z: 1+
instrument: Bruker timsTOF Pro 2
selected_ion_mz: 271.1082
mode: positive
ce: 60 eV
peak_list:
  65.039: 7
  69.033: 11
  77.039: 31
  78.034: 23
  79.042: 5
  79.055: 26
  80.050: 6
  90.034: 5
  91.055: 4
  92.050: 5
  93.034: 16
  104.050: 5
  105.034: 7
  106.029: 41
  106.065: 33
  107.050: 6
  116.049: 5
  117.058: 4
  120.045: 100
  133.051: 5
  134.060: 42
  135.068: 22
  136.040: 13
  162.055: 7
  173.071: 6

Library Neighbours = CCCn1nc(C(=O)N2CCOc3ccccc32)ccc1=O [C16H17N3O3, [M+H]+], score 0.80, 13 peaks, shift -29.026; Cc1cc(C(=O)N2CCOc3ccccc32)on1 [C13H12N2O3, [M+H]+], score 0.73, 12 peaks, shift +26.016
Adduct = [M+H]+
Neutral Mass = 270.1004
Formula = C15H14N2O3
Groups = amide; benzene ring
Smiles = O=C(c1cc(C2CC2)on1)N1CCOc2ccccc21
Name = 4-(5-cyclopropyl-1,2-oxazole-3-carbonyl)-3,4-dihydro-2H-1,4-benzoxazine
